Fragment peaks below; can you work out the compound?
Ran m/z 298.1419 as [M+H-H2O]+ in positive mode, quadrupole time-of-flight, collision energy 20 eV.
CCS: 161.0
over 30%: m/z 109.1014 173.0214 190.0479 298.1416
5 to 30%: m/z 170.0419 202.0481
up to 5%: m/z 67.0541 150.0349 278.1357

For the [M+H-H2O]+ case the neutral comes to 298.1419 + 17.0033 = 315.1452 Da.
Accurate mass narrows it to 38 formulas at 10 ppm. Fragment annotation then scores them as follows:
C16H20F3NO2 +1.8 ppm, 100%
C19H19F2NO +5.5 ppm, 100%
C9H17F4N7O +6.7 ppm, 100%
Product-ion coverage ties C16H20F3NO2 with C19H19F2NO; formula assigned as C16H20F3NO2 (+1.8 ppm, RDBE 6).
Fragment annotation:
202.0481 C9H7F3NO+, loss of C7H12
190.0479 C8H7F3NO+, loss of C8H12
173.0214 C8H4F3O+, loss of C8H15N
170.0419 C8H6F2NO+, loss of C8H13F
109.1014 C8H13+, loss of C8H6F3NO
Identified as O=C(NCC1(O)CCCCCC1)c1ccccc1C(F)(F)F (molecular formula C16H20F3NO2).
